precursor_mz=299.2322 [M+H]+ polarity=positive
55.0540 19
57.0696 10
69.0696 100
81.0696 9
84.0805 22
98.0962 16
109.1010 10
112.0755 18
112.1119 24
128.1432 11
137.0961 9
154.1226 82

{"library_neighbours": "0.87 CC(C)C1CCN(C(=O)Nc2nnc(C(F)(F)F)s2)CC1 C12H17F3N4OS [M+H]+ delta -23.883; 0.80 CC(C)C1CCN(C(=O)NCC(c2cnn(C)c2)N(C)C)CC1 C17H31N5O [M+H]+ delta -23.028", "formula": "C16H30N2O3", "fragments": "154.1226 C9H16NO+; 112.1119 C7H14N+; 84.0805 C5H10N+; 69.0696 C5H9+; 55.0540 C4H7+", "smiles": "CC1(C)CCCN(C(=O)NCCC2(O)CCOCC2)CC1", "instrument": "Orbitrap ID-X", "collision_energy": "60% (normalized)"}
